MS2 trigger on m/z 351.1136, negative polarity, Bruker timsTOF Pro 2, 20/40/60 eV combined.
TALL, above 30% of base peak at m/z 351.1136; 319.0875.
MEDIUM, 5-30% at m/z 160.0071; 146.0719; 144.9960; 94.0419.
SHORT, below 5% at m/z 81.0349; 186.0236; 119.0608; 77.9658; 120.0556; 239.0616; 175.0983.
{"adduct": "[M-H]-", "formula": "C15H20N4O4S", "smiles": "COC1CC(CNS(=O)(=O)c2ccc(C)o2)N(c2ccncn2)C1"}
